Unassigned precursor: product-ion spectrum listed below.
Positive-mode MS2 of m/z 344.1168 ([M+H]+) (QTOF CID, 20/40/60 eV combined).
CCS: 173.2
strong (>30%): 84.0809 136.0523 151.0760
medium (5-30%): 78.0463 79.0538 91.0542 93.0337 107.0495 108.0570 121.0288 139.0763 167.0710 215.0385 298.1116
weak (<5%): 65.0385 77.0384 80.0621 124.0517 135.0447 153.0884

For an [M+H]+ ion, the uncharged species has mass 344.1168 - 1.0073 = 343.1095 Da.
Of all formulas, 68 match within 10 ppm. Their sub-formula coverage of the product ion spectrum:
C13H15F2N5O4 +0.9 ppm, 100%
C15H21NO6S +1.6 ppm, 99%
C18H18ClN3O2 +2.2 ppm, 100%
C16H17N5O2S -2.3 ppm, 100%
Fragment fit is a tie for C15H21NO6S and C13H15F2N5O4. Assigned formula C15H21NO6S (+1.6 ppm, RDBE 6).
Can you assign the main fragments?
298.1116 C14H20NO4S+, loss of formic acid (or H2O + CO) (CH2O2)
215.0385 C9H11O4S+, loss of C6H11NO2
151.0760 C9H11O2+, loss of C6H11NO4S
136.0523 C8H8O2+, loss of C7H14NO4S
108.0570 C7H8O+, loss of C8H14NO5S
107.0495 C7H7O+, loss of C8H15NO5S
84.0809 C5H10N+, loss of C10H12O6S; tetrahydropyridinium (piperidine type)
79.0538 C6H7+, loss of C9H15NO6S
78.0463 C6H6+, loss of C9H16NO6S
For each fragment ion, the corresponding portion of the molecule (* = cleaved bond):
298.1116 *C1CCCCN1S(=O)(=O)c1cc(OC)c(OC)cc1C
215.0385 *S(=O)(=O)c1cc(OC)c(OC)cc1C
151.0760 *c1cc(OC)c(OC)cc1C
84.0809 *C1CCCCN1*
This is 1-(4,5-dimethoxy-2-methylbenzenesulfonyl)piperidine-2-carboxylic acid (C15H21NO6S): COc1cc(C)c(S(=O)(=O)N2CCCCC2C(=O)O)cc1OC
